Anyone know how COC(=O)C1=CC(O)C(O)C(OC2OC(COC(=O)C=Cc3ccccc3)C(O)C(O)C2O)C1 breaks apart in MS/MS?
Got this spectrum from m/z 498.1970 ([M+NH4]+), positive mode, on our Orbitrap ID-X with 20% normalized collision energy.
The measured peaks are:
127.0390(3) C6H7O3+
131.0492(100) C9H7O+
145.0497(3) C6H9O4+
149.0598(35) C9H9O2+
275.0919(14) C15H15O5+
293.1024(60) C15H17O6+
